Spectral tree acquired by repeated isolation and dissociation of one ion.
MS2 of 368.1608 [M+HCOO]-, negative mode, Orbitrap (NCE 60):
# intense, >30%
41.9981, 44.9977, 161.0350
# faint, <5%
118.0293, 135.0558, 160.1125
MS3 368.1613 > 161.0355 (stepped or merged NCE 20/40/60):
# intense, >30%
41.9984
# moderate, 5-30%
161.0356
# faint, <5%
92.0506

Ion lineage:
C20H22N3O4- -(C12H17NO2)-> C8H5N2O2-
{"formula": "C19H21N3O2", "smiles": "CC1(C)CN(C(=O)Nc2cccc(C(N)=O)c2)C1c1ccccc1"}
